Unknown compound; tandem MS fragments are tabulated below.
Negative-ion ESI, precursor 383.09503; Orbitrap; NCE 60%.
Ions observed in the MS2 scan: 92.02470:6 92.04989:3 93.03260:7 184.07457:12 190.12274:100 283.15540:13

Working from [M+Cl]-: M = 383.09503 - 34.9694 = 348.1256 Da.
Neutral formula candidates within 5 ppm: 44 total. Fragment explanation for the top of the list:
C16H20N4O3S 0.0 ppm, 96%
C14H14F2N8O -0.7 ppm, 86%
C17H13FN8 +2.6 ppm, 86%
C10H21N8O2PS +3.0 ppm, 96%
Candidate C16H20N4O3S preferred (0.0 ppm, RDBE 9); candidates such as C10H21N8O2PS achieve the same coverage only with more heteroatom kinds.
Fragment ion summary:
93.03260 C4H3N3-, loss of C12H17ClNO3S
92.04989 C6H6N-, loss of C10H14ClN3O3S
Suggested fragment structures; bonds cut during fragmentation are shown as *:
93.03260 *Nc1ncccn1
92.04989 *Nc1ccc(*)cc1
Identified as 2,2-dimethyl-N-[4-(pyrimidin-2-ylsulfamoyl)phenyl]butanamide (C16H20N4O3S); SMILES: CCC(C)(C)C(=O)Nc1ccc(S(=O)(=O)Nc2ncccn2)cc1
